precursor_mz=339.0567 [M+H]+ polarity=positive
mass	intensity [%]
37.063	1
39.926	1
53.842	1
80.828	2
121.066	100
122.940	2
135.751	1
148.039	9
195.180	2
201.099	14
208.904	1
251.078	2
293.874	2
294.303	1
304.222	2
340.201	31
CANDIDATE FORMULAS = C13H11FN4O4S (+2.7 ppm), C10H15N2O9P (-6.2 ppm), C11H11ClN8OS (+8.6 ppm); 121 CHNOPSFCl formulas within 10 ppm
FORMULA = C13H11FN4O4S
PRECURSOR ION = C13H12FN4O4S+
SMILES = N#CCCn1ccc(NS(=O)(=O)c2ccc(C(=O)O)cc2F)n1
INSTRUMENT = Bruker timsTOF Pro 2
COLLISION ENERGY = stepped 20/40/60 eV
CCS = 191.0
